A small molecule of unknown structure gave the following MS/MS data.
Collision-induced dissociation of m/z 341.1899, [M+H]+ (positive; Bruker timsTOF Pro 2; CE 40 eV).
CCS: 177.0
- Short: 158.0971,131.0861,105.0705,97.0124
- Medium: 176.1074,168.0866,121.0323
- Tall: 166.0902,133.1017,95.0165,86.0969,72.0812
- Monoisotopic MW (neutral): 340.1821
- Give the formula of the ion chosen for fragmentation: C17H29N2O3S+
- Assign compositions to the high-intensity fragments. 176.1074 C11H14NO+, 166.0902 C6H16NO2S+, 133.1017 C10H13+, 131.0861 C10H11+, 121.0323 C4H9O2S+, 95.0165 C2H7O2S+, 86.0969 C5H12N+, 72.0812 C4H10N+
- Assignment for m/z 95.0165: C2H7O2S+
- What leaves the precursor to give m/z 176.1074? C6H15NO2S
- Top-ranked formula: C17H28N2O3S
- Rings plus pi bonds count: 5
- Notes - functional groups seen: urea; benzene ring
- Enter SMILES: CCN(C(=O)NCCc1ccc(C)cc1C)C(C)CS(C)(=O)=O
